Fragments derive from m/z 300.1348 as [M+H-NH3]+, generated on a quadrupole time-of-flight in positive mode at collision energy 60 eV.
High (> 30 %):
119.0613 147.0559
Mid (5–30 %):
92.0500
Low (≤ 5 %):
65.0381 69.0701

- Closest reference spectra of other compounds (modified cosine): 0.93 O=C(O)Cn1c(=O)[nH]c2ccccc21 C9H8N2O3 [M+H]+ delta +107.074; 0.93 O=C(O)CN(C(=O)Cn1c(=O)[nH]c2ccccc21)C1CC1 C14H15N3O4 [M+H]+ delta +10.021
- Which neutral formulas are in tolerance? C16H20N4O3 (+1.7 ppm), C12H25FO8 (+2.3 ppm), C11H20F4N4O2 (+5.8 ppm), C9H25N4O6P (+9.2 ppm); 36 CHNOPSFCl formulas within 10 ppm
- Assigned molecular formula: C16H20N4O3
- What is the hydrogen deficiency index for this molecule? 9
- Record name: N-(carbamoylmethyl)-N-cyclopentyl-2-(2-oxo-2,3-dihydro-1H-1,3-benzodiazol-1-yl)acetamide
- Please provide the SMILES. NC(=O)CN(C(=O)Cn1c(=O)[nH]c2ccccc21)C1CCCC1
